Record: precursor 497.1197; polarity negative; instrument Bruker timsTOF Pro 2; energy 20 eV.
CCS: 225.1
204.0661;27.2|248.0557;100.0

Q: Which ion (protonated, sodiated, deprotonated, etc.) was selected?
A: [2M-H]-
Q: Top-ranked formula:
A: C12H11NO5
Q: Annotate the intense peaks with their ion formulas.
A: 248.0557 C12H10NO5-, 204.0661 C11H10NO3-
Q: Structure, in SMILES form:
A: Cc1occc1C(=O)NCc1ccc(C(=O)O)o1
Q: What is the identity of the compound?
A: 5-{[(2-methylfuran-3-yl)formamido]methyl}furan-2-carboxylic acid
